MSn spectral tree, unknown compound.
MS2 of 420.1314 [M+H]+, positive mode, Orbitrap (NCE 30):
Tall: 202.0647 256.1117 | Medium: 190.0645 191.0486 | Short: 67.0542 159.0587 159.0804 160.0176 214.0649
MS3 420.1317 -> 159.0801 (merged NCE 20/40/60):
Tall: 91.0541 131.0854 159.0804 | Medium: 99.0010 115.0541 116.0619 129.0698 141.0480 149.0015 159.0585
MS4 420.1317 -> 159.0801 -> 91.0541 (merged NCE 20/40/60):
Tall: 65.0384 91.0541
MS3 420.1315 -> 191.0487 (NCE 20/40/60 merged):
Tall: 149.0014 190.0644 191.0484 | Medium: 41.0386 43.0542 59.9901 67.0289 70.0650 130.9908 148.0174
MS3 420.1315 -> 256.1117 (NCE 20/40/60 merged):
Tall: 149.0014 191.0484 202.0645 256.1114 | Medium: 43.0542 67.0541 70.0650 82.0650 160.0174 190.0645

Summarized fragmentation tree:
C16H21F3N5O3S+ -(C5H3F3N2O)-> C11H18N3O2S+
- What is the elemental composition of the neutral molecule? C16H20F3N5O3S
- Write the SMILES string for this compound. CC(C)n1cnc(S(=O)(=O)N2CCC(Oc3nccc(C(F)(F)F)n3)CC2)c1
